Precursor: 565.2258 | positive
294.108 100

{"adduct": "[2M+Na]+", "formula": "C12H13N7O", "instrument": "Bruker timsTOF Pro 2", "collision_energy": "40 eV", "ccs": "245.4"}
